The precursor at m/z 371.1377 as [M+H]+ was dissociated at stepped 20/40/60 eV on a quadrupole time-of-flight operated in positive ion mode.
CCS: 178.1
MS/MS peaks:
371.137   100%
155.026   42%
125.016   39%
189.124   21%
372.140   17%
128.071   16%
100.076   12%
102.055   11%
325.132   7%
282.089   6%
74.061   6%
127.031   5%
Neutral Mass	370.1295
Fragments	325.132 C16H22ClN2O3+; 282.089 C14H17ClNO3+; 189.124 C8H17N2O3+; 155.026 C8H8ClO+; 128.071 C6H10NO2+; 125.016 C7H6Cl+; 102.055 C4H8NO2+; 100.076 C5H10NO+
Neutral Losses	CH2O2 (formic acid (or H2O + CO)) to 325.132
Diagnostic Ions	125.016 = chlorobenzyl, 100.076 = methylene-morpholinium
Formula	C17H23ClN2O5
Rdbe	7
Smiles	COc1ccc(Cl)cc1CC(=O)N1CCOC(CN(C)CC(=O)O)C1
Name	2-[({4-[2-(5-chloro-2-methoxyphenyl)acetyl]morpholin-2-yl}methyl)(methyl)amino]acetic acid
